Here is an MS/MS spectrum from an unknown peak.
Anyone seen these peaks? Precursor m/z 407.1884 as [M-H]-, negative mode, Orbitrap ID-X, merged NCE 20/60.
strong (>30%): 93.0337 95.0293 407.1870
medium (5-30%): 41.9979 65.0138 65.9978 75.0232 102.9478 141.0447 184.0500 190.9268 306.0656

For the [M-H]- case the neutral comes to 407.1884 + 1.0073 = 408.1957 Da.
Only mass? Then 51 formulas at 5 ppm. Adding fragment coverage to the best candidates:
C13H23F3N10O2 -0.2 ppm, 78%
C23H25FN4O2 -1.2 ppm, 86%
C16H22F2N10O +2.6 ppm, 81%
Consensus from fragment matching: C23H25FN4O2 (-1.2 ppm error, RDBE 13).
Sub-formulas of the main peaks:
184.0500 C10H6N3O-, loss of C13H18FNO
141.0447 C9H5N2-, loss of C14H19FN2O2
95.0293 C6H4F-, loss of C17H20N4O2
93.0337 C6H5O-, loss of C17H19FN4O
75.0232 C6H3-, loss of C17H21FN4O2
41.9979 CNO-, loss of C22H24FN3O; cyanate
Answer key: 5-{[(3-fluorophenyl)carbonyl]amino}-1-phenyl-N,N-dipropyl-1H-pyrazole-4-carboxamide (C23H25FN4O2); SMILES CCCN(CCC)C(=O)c1cnn(-c2ccccc2)c1NC(=O)c1cccc(F)c1
